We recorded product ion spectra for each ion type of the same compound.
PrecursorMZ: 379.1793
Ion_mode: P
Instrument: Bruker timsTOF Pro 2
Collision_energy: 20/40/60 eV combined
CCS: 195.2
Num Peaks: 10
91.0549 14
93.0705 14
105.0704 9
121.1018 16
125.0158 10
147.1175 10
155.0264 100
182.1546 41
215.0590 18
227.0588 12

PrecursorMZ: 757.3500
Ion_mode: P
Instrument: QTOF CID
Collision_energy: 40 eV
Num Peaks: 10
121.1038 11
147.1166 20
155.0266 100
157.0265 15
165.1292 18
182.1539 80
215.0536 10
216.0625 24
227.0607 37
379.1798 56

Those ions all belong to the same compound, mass 378.1720 from 379.1793 as [M+H]+, 378.1714 from 757.3500 as [2M+H]+.
{"formula": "C20H27ClN2O3", "fragments": "from the [2M+H]+ precursor, 182.1539 C11H20NO+; 165.1292 C11H17O+; 155.0266 C8H8ClO+; 147.1166 C11H15+", "smiles": "COc1cc(CNC(=O)N2CC3(CCC3)C2C2CCOCC2)ccc1Cl"}
